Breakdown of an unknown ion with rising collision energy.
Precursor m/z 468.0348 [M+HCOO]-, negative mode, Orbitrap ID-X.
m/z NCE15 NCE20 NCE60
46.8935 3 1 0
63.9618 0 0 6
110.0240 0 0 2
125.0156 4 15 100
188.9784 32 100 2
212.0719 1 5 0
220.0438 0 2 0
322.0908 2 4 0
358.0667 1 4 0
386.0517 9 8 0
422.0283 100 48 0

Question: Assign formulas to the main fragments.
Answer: 422.0283 C19H17ClNO4S2-; 188.9784 C7H6ClO2S-
Question: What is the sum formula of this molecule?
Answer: C19H18ClNO4S2
Question: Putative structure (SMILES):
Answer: O=C(NCCc1cccs1)c1ccc(CS(=O)(=O)Cc2ccccc2Cl)o1
